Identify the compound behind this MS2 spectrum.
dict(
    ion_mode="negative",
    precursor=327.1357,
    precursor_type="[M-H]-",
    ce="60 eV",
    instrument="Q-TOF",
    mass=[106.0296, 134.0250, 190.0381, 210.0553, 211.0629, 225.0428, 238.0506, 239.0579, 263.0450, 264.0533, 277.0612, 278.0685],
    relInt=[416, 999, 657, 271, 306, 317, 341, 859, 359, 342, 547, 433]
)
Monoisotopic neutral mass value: 328.1423. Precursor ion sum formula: C18H19N2O4-. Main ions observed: 278.0685 C16H10N2O3-, 190.0381 C9H6N2O3-. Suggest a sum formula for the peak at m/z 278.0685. C16H10N2O3-. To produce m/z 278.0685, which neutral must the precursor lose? C2H9O. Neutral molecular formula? C18H20N2O4. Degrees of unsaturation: 10. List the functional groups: amide, methoxy, benzene ring. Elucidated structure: CNC(=O)c1cc(OC)ccc1NC(=O)c1ccc(C)c(OC)c1. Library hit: 5-methoxy-2-(3-methoxy-4-methylbenzamido)-N-methylbenzamide.
